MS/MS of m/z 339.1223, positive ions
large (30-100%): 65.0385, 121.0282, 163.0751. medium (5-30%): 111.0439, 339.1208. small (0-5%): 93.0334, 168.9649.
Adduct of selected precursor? [M+H]+. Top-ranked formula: C20H18O5. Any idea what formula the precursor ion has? C20H19O5+. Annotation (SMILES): Cc1cc(=O)oc2cc(OC(=O)c3ccc(OC(C)C)cc3)ccc12. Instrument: Orbitrap ID-X, MSn scans merged into one pseudo-MS2. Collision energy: NCE 20/30/40/60 merged.
